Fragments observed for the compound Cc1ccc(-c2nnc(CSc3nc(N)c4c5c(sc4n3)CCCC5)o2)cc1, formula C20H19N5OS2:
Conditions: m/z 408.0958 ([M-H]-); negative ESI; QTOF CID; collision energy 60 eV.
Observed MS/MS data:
202.045[100.0] = C10H8N3S-
174.013[94.6] = C8H4N3S-
176.041[21.3] = C9H8N2S-
248.032[11.9] = C11H10N3S2-
150.038[9.7]
142.041[4.3]
200.030[3.8]
246.016[2.4]
Collision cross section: 200.3
